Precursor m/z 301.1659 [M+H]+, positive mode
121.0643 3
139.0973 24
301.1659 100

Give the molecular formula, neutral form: C16H20N4O2. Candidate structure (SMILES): COc1ccccc1CCC(=O)N1CCn2c(C)nnc2C1. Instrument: Orbitrap ID-X. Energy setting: NCE 20%.
